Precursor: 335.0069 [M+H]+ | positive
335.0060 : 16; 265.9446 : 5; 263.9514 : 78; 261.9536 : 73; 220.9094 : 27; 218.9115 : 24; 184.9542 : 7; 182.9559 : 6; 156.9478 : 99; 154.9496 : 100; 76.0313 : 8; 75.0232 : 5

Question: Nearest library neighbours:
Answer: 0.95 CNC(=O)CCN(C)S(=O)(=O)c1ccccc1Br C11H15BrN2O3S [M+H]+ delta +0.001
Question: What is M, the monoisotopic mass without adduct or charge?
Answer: 333.9987
Question: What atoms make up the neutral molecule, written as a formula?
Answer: C11H15BrN2O3S
Question: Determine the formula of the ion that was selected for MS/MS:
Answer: C11H16BrN2O3S+
Question: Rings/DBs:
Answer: 5
Question: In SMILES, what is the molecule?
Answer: CNC(=O)CCN(C)S(=O)(=O)c1cccc(Br)c1
Question: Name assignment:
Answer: N-methyl-3-(N-methyl-3-bromobenzenesulfonamido)propanamide
Question: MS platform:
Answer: Bruker timsTOF Pro 2
Question: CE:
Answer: 20/40/60 eV combined
Question: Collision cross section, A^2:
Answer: 165.3
